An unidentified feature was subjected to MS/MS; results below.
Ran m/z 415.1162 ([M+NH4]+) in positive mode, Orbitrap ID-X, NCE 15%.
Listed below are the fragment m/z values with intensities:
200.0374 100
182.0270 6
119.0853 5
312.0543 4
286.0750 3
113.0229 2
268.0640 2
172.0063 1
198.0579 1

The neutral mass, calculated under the [M+NH4]+ assumption, is 415.1162 - 18.0338 = 397.0824 Da.
Elemental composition C17H19NO8S (-1.9 ppm, RDBE 9), picked from 91 formulas within 5 ppm.
Formulas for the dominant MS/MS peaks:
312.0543 C13H14NO6S+, loss of C4H9NO2
200.0374 C8H10NO3S+, loss of C9H13NO5
182.0270 C8H8NO2S+, loss of C9H15NO6
The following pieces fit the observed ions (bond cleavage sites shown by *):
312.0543 *C1SC(C2CCCO2)=C(C(=O)OCc2oc(=O)oc2C)N1*
200.0374 *C(=O)C1=C(*)SC2C(C(C)O)C(=O)N12
Hit: Faropenem daloxate, C17H19NO8S, Cc1oc(=O)oc1COC(=O)C1=C(C2CCCO2)SC2C(C(C)O)C(=O)N12
Compound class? Amino acids, peptides, and analogues
